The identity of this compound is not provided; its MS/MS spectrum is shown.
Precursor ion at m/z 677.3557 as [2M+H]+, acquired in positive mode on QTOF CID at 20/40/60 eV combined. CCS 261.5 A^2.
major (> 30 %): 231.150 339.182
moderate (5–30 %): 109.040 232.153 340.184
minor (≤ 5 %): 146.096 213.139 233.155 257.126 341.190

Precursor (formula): C38H45N8O4+. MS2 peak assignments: 339.182 C19H23N4O2+, 231.150 C14H19N2O+, 213.139 C14H17N2+, 109.040 C5H5N2O+. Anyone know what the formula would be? C19H22N4O2. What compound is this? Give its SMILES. Cc1[nH]ncc1C(=O)N1CC(CCN2CCCC2=O)c2ccccc21.
